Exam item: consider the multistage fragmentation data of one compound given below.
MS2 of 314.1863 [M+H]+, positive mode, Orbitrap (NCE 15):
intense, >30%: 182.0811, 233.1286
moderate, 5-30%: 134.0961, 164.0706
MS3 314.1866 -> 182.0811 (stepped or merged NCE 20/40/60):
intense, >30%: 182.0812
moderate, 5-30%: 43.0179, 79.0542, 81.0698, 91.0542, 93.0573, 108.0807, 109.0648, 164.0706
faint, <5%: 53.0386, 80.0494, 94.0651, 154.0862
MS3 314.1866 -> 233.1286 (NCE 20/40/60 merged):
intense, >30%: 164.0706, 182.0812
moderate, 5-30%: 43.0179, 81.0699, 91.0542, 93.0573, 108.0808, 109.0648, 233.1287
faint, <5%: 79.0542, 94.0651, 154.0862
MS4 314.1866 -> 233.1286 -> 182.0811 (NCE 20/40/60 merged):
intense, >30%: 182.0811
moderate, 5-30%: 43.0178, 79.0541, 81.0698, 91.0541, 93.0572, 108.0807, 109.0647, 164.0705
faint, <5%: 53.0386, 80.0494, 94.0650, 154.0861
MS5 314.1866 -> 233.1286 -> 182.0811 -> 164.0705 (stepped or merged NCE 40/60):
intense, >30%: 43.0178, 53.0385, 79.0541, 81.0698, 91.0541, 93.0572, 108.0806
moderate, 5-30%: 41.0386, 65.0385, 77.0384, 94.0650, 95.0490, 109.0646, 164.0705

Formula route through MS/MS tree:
C18H24N3O2+ -(C5H7N)-> C13H17N2O2+
{"formula": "C18H23N3O2", "smiles": "CCc1[nH]c(=O)c(C(=O)N2CCCC2c2cccn2C)cc1C"}
